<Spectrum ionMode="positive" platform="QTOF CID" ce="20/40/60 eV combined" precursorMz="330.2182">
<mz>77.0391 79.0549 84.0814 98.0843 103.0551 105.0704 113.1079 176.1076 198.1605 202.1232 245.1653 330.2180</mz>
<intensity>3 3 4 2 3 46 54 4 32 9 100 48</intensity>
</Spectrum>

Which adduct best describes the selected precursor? [M+H]+. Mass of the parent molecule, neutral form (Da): 329.2103. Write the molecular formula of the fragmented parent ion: C19H28N3O2+. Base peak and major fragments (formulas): 245.1653 C15H21N2O+; 202.1232 C13H16NO+; 198.1605 C10H20N3O+; 113.1079 C6H13N2+; 105.0704 C8H9+. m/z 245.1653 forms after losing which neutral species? C4H7NO. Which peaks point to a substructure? 77.0391 = phenyl. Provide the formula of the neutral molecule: C19H27N3O2. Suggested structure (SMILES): C=CCNC(=O)C(C)N1CCN(C(=O)Cc2ccccc2C)CC1.
